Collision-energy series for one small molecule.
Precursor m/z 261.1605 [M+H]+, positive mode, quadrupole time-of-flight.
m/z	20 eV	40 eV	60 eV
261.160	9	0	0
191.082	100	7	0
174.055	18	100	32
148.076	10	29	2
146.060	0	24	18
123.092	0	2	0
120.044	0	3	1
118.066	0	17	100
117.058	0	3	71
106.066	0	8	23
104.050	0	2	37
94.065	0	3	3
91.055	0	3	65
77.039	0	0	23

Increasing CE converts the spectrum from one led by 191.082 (C10H11N2O2+) to one led by 118.066 (C8H8N+).
Dominant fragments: 191.082 C10H11N2O2+; 174.055 C10H8NO2+; 148.076 C9H10NO+; 146.060 C9H8NO+; 118.066 C8H8N+; 117.058 C8H7N+; 106.066 C7H8N+; 104.050 C7H6N+
Formula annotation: C15H20N2O2
Inferred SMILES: C(C)(C)(CC)NC(=O)c1ccc2c(c1)CCC(=O)N2
